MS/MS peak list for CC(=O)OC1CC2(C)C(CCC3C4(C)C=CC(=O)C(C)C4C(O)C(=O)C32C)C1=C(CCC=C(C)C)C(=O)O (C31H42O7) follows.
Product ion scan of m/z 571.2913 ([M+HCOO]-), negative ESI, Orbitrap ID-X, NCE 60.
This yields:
ions = [(57.0343, 9), (59.0135, 100), (87.0449, 17), (121.0656, 64), (123.0812, 10), (135.0448, 9), (173.0603, 8), (187.0758, 11), (187.1488, 10), (188.0477, 14), (189.0551, 10), (190.0627, 9), (191.0709, 15), (203.0706, 72), (391.2257, 35), (409.2371, 24)]
